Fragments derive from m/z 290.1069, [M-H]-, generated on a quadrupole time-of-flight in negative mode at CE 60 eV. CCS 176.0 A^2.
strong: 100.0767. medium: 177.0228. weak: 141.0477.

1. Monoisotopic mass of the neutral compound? 291.1138
2. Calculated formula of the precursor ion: C15H17ClN3O-
3. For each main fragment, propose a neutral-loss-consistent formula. 177.0228 C9H6ClN2-; 100.0767 C5H10NO-
4. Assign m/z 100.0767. C5H10NO-
5. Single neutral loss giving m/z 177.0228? C6H11NO
6. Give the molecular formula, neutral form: C15H18ClN3O
7. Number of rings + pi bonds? 8
8. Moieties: amide, benzene ring, imidazole, aryl chloride
9. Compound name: N-{[4-(4-chlorophenyl)-1H-imidazol-2-yl]methyl}-2,2-dimethylpropanamide
10. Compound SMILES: CC(C)(C)C(=O)NCc1nc(-c2ccc(Cl)cc2)c[nH]1
